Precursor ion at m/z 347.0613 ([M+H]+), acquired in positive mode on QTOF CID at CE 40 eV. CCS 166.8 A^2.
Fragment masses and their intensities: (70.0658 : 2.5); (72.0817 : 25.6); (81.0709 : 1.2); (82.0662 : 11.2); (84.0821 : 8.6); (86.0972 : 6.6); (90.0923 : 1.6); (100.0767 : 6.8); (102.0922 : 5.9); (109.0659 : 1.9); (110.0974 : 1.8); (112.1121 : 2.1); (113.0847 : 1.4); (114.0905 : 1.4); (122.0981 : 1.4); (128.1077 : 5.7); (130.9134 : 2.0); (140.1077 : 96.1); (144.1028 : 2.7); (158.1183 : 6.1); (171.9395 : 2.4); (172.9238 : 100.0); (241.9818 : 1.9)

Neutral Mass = 346.0528
Formula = C13H19BrN2O4
Smiles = CC1COCC(CO)(CNC(=O)c2ccoc2Br)N1C
